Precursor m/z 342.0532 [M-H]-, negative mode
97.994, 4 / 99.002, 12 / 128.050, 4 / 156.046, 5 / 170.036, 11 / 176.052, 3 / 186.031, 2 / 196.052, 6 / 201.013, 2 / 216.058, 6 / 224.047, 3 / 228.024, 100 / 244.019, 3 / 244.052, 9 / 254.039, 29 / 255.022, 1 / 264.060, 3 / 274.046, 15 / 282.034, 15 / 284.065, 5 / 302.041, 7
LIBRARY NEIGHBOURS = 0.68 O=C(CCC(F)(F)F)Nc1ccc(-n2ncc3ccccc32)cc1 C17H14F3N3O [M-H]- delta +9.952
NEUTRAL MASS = 343.0602
FORMULA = C14H12F3N3O2S
SMILES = O=C(CCC(F)(F)F)Nc1ccc(C(=O)Nc2nccs2)cc1
INSTRUMENT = Bruker timsTOF Pro 2
COLLISION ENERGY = 40 eV
CCS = 177.4
